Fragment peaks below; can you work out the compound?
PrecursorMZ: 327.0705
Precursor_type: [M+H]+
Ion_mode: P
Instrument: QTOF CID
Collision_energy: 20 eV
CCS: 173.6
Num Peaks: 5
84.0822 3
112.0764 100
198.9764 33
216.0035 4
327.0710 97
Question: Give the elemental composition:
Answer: C14H19BrN2O2
Question: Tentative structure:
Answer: COc1ccc(Br)cc1CNC(=O)C1CCNCC1
Question: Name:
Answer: N-[(5-bromo-2-methoxyphenyl)methyl]piperidine-4-carboxamide
